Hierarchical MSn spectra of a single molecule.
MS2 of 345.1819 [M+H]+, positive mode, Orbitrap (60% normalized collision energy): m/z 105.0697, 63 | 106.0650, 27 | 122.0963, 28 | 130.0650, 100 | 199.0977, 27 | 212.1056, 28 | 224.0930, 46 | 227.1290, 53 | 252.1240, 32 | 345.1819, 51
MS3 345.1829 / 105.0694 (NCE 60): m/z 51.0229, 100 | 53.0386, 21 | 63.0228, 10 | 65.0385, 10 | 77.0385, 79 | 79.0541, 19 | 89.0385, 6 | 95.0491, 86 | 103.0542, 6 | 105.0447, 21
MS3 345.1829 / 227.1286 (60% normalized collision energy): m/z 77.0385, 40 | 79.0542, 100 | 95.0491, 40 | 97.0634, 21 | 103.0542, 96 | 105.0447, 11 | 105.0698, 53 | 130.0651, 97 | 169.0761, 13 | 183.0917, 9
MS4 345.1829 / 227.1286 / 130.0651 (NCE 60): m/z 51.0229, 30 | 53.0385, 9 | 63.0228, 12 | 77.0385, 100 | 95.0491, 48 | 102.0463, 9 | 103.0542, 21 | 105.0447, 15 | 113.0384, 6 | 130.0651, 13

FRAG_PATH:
C20H21N6+, minus C12H12N6 gives C8H9+
{"formula": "C20H20N6", "smiles": "Cc1ccc(Nc2nc(Nc3ccccc3)nc3c2cnn3C)c(C)c1"}
